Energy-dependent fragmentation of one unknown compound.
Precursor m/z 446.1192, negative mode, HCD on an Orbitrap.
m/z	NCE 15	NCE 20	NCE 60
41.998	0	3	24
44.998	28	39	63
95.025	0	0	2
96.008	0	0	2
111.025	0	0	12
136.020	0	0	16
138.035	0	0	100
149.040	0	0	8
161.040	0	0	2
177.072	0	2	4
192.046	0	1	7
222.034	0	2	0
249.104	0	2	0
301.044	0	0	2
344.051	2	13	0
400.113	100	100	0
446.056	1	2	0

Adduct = [M+HCOO]-
Fragments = 400.113 C20H19FN3O3S-, 344.051 C16H11FN3O3S-, 111.025 C6H4FO-, 41.998 CNO-
Formula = C20H20FN3O3S
Smiles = CC1(C)CC(NC(=O)CCc2nc(-c3cccs3)no2)c2ccc(F)cc2O1
